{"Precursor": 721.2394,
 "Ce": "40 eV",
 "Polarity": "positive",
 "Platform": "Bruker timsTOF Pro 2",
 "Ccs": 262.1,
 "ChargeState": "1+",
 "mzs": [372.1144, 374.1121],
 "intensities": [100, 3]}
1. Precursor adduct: [2M+Na]+
2. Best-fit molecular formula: C20H19N3OS
3. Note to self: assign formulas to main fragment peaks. 372.1144 C20H19N3NaOS+
4. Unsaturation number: 13
